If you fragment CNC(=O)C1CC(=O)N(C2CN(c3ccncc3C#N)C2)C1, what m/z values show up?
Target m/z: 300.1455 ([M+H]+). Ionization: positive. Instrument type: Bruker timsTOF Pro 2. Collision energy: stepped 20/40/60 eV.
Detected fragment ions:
Peak m/z  I         assignment
78.034    6         C5H4N+
92.038    3         C5H4N2+
104.037   12        C6H4N2+
104.050   2         C7H6N+
105.045   16        C6H5N2+
114.055   2         C5H8NO2+
118.053   2         C7H6N2+
122.061   5         C7H8NO+
126.055   7         C6H8NO2+
130.040   4         C7H4N3+
131.061   9         C8H7N2+
132.056   79        C7H6N3+
140.071   2         C7H10NO2+
146.071   2         C8H8N3+
157.063   10
158.072   57        C9H8N3+
169.098   4         C8H13N2O2+
181.098   2         C9H13N2O2+
187.099   3         C10H11N4+
300.146   100       C15H18N5O2+
